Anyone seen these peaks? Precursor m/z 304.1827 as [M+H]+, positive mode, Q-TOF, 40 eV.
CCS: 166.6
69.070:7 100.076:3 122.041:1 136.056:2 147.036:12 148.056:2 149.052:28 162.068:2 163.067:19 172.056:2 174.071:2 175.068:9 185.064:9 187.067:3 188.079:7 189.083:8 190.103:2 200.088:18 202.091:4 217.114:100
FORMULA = C17H22FN3O
DIAGNOSTIC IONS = 100.076 = methylene-morpholinium
GROUPS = tertiary amine; aniline nitrogen; nitrile; benzene ring; piperidine; morpholine; aryl fluoride
SMILES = N#Cc1cc(F)ccc1N1CCC(CN2CCOCC2)CC1
